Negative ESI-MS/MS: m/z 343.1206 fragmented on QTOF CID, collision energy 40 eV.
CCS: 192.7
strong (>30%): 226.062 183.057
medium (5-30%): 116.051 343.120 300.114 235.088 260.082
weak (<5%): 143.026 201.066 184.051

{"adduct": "[M-H]-", "formula": "C20H16N4O2", "name": "3-(cyanomethyl)-N-[4-(4-methyl-6-oxo-1,6-dihydropyrimidin-2-yl)phenyl]benzamide", "smiles": "Cc1cc(=O)[nH]c(-c2ccc(NC(=O)c3cccc(CC#N)c3)cc2)n1"}
